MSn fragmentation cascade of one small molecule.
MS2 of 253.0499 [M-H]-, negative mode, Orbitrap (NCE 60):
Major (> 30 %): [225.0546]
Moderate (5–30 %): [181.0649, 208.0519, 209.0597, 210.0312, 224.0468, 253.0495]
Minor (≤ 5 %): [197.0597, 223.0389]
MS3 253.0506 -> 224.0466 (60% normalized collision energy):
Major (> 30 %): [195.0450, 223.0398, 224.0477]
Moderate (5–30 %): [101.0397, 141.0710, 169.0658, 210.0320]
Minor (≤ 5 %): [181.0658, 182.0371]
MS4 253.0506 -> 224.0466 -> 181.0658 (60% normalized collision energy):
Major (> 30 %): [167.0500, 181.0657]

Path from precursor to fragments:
C15H9O4- -(CHO)-> C14H8O3-
FORMULA: C15H10O4
NAME: Rubiadin
SMILES: Cc1c(O)cc2c(c1O)C(=O)c1ccccc1C2=O
